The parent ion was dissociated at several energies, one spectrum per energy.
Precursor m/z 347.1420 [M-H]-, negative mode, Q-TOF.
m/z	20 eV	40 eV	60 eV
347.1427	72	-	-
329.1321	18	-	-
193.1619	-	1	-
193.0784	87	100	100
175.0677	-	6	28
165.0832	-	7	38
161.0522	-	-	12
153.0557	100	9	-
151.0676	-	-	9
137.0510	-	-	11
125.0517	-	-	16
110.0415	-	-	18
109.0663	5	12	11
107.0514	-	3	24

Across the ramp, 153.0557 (C8H9O3-) is the base peak at the low end and 193.0784 (C10H10FN2O-) at the high end.
Fragments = 329.1321 C18H18FN2O3-, 193.0784 C10H10FN2O-, 175.0677 C10H8FN2-, 165.0832 C9H10FN2-, 161.0522 C9H6FN2-, 153.0557 C8H9O3-, 137.0510 C7H6FN2-, 125.0517 C6H6FN2-
Formula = C18H21FN2O4
Smiles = O=C(CC1(C(=O)O)CCCC1)Nc1cc(N2CCCC2=O)ccc1F
